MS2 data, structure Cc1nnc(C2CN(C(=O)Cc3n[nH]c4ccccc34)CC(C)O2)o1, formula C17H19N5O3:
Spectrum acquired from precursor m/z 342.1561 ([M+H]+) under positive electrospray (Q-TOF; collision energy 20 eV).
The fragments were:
# 30-100%
342.157 [C17H20N5O3+],184.109 [C8H14N3O2+],159.056 [C9H7N2O+]
# 5-30%
216.115 [C12H14N3O+]
# 0-5%
258.124 [C14H16N3O2+],131.061 [C8H7N2+],100.076 [C5H10NO+]
